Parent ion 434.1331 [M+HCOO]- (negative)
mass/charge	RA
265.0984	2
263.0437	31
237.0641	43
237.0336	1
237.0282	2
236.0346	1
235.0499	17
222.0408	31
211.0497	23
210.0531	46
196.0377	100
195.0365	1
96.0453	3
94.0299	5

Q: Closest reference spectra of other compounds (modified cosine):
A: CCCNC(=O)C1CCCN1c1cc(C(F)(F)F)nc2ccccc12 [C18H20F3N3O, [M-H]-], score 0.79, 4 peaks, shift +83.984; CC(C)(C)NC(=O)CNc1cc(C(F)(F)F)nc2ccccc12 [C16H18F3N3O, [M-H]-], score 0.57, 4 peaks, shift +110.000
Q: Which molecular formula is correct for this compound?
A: C20H18F3N3O2
Q: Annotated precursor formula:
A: C21H19F3N3O4-
Q: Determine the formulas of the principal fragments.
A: 263.0437 C13H6F3N2O-; 237.0641 C12H8F3N2-; 235.0499 C12H6F3N2-; 211.0497 C10H6F3N2-; 210.0531 C11H7F3N-; 196.0377 C10H5F3N-; 94.0299 C5H4NO-
Q: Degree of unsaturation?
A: 12
Q: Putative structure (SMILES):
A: O=C(NCc1ccco1)C1CCCN1c1ccnc2cc(C(F)(F)F)ccc12
Q: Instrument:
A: Bruker timsTOF Pro 2
Q: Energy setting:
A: 60 eV
Q: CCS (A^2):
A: 196.7
